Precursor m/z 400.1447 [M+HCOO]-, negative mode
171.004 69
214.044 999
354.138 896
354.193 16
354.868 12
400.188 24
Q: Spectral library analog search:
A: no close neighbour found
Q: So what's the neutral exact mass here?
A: 355.1463
Q: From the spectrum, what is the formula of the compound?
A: C17H23ClFN3O2
Q: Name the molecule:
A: 2-(3-chloro-4-fluorophenyl)-N-[(piperidin-3-yl)methyl]morpholine-4-carboxamide
Q: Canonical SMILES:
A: O=C(NCC1CCCNC1)N1CCOC(c2ccc(F)c(Cl)c2)C1
Q: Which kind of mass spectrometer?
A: Bruker timsTOF Pro 2
Q: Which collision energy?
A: 20 eV
Q: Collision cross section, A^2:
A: 196.6
